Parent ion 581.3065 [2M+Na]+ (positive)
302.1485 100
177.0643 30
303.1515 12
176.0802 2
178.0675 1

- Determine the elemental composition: C14H21N3O3
- Report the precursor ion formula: C28H42N6NaO6+
- Formula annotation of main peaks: 302.1485 C14H21N3NaO3+
- SMILES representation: Cc1cc(C)n(CC(=O)NC2(C(=O)O)CCCCC2)n1
- Which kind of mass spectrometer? Bruker timsTOF Pro 2
- Which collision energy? stepped 20/40/60 eV
- Collision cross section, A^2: 230.4
